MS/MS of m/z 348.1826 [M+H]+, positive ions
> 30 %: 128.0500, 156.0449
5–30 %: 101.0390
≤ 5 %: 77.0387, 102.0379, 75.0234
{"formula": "C20H21N5O", "precursor_ion": "C20H22N5O+", "fragments": "156.0449 C10H6NO+, 128.0500 C9H6N+, 77.0387 C6H5+", "rdbe": "13", "smiles": "Cc1ccc(NC2CCN(C(=O)c3cccc4cccnc34)CC2)nn1", "instrument": "Bruker timsTOF Pro 2", "collision_energy": "60 eV", "ccs": "178.7"}
